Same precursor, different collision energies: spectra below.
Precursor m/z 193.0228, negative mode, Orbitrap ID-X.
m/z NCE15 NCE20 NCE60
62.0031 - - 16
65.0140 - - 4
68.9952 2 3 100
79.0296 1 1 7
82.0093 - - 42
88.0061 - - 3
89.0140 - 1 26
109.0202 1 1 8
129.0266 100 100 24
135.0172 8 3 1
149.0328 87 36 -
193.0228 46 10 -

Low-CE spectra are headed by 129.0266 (C5H3F2N2-); high-CE spectra are headed by 68.9952 (CF3-).
Which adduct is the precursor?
[M-H]-
Main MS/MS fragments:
149.0328 C5H4F3N2-; 129.0266 C5H3F2N2-; 89.0140 C5HN2-; 68.9952 CF3-; 62.0031 C4N-
Identify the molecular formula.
C6H5F3N2O2
Translate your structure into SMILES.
O=C(O)Cn1ccc(C(F)(F)F)n1
